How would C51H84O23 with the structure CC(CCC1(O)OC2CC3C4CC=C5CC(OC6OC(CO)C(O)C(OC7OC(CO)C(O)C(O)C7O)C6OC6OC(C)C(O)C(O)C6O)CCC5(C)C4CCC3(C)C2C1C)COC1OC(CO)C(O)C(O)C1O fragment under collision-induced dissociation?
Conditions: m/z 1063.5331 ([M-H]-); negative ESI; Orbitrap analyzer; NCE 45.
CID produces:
- Dominant: 71.0132 [C3H3O2-], 89.0242 [C3H5O3-], 101.0238 [C4H5O3-], 113.0236
